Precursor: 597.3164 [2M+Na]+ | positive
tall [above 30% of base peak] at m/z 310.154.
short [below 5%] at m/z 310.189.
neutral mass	287.1634
formula	C16H21N3O2
instrument	Bruker timsTOF Pro 2
collision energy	60 eV
ccs	257.9
